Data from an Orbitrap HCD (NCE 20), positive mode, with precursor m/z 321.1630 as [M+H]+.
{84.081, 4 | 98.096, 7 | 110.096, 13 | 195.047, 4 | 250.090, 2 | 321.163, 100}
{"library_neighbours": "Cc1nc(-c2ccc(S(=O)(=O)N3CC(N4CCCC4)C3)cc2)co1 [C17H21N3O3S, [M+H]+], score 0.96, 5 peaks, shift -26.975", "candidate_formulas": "C17H24N2O2S (-0.4 ppm), C12H25ClN6S (+2.3 ppm), C14H22F2N2O4 (+3.0 ppm), C19H25ClO2 (+4.4 ppm); 16 CHNOPSFCl formulas within 5 ppm", "formula": "C17H24N2O2S", "precursor_ion": "C17H25N2O2S+", "fragments": "195.047 C10H11O2S+, 110.096 C7H12N+, 98.096 C6H12N+", "smiles": "O=S(=O)(c1ccc2c(c1)CCCC2)N1CC(N2CCCC2)C1"}
